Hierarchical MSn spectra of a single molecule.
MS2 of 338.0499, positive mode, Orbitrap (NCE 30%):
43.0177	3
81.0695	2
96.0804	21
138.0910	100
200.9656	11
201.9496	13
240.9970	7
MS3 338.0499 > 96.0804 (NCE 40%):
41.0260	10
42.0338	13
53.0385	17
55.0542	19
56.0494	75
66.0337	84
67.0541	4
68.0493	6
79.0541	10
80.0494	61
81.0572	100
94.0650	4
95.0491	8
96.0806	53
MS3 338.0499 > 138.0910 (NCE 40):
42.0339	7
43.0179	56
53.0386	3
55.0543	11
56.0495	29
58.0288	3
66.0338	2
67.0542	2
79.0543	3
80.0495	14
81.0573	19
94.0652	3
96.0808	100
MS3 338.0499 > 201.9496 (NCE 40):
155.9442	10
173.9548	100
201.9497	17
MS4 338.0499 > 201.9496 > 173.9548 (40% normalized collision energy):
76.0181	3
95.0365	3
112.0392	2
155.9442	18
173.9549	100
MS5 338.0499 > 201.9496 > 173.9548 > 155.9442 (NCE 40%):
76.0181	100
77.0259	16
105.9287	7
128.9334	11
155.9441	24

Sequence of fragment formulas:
C14H17BrN3O2+ -(C8H7BrN2O2)-> C6H10N+
C14H17BrN3O2+ -(C6H5BrN2O)-> C8H12NO+
What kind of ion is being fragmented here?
[M+H]+
Which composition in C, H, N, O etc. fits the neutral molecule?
C14H16BrN3O2
Annotation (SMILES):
o1nc(C)c(C(C)(C)NC(=O)c2ccc(Br)cn2)c1C
